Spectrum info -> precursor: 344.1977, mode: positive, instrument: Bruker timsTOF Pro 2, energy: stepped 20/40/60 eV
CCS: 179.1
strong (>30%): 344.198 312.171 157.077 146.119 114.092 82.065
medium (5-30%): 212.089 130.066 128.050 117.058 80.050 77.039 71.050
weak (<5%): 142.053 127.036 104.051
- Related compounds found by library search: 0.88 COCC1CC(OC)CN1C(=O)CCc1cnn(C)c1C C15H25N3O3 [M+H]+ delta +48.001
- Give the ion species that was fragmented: [M+H]+
- Formulas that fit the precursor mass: C12H31ClN5O2P (+0.1 ppm), C19H25N3O3 (+2.4 ppm), C16H29ClF3NO (+4.2 ppm), C11H29N5O5S (+4.3 ppm), C16H26F5NO (-8.8 ppm); 39 CHNOPSFCl formulas within 10 ppm
- Write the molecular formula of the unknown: C19H25N3O3
- Marker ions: 77.039 = phenyl
- Which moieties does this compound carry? amide; methoxy; benzene ring; pyrrolidine; pyrazole
- Elucidated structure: COCC1CC(OC)CN1C(=O)CCc1cnn(-c2ccccc2)c1
